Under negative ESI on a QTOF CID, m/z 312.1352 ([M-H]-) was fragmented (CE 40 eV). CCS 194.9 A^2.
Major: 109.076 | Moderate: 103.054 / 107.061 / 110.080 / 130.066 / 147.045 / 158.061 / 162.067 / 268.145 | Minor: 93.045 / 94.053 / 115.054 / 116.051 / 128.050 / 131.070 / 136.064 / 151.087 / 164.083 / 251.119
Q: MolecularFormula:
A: C17H19N3O3
Q: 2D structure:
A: Cc1c(C(=O)N2CCc3cccc(C(=O)O)c3C2)c(C)nn1C
Q: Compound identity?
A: 2-(1,3,5-trimethyl-1H-pyrazole-4-carbonyl)-1,2,3,4-tetrahydroisoquinoline-8-carboxylic acid
